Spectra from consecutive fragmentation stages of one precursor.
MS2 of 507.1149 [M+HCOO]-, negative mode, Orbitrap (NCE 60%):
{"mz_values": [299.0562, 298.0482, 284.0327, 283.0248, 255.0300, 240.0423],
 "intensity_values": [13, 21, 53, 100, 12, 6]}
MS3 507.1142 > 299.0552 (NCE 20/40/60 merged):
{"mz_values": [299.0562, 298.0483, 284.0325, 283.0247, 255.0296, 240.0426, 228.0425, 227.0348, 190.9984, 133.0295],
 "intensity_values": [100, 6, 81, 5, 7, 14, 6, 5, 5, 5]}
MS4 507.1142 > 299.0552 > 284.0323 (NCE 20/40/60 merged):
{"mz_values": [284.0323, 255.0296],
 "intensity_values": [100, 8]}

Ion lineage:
C23H23O13- -(C7H12O7)-> C16H11O6- -(CH3)-> C15H8O6-
Deduce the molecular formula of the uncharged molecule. C22H22O11. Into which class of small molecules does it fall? Isoflavonoids. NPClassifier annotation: Shikimates and Phenylpropanoids > Isoflavonoids. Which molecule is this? Tectoridin. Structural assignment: COc1c(OC2OC(CO)C(O)C(O)C2O)cc2occ(-c3ccc(O)cc3)c(=O)c2c1O. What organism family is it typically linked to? Iridaceae.
